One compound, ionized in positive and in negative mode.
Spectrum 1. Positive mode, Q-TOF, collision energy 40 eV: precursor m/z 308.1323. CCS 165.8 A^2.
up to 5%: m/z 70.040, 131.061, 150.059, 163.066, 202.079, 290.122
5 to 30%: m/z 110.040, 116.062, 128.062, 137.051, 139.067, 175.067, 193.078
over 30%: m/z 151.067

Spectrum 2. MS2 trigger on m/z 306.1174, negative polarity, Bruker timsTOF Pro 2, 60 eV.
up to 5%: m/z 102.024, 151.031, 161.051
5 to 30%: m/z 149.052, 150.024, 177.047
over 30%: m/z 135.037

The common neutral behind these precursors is 307.1250 from 308.1323 as [M+H]+; 307.1247 from 306.1174 as [M-H]-.
FORMULA: C14H15F2N5O
FRAGMENTS: from the [M+H]+ precursor, 193.078 C10H10FN2O+; 175.067 C10H8FN2+; 151.067 C8H8FN2+; 139.067 C7H8FN2+; 116.062 C4H7FN3+
SMILES: O=C1CCN(Cc2ncnn2CCF)c2ccc(F)cc2N1
